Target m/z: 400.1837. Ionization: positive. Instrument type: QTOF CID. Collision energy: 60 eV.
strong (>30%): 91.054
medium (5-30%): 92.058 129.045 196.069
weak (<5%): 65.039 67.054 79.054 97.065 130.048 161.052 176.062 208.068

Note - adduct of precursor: [M+H]+. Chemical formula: C22H23F2N3O2. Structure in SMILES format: OC1(CN(Cc2ccccc2)c2nc(C(F)F)nc3ccccc23)CCOCC1.
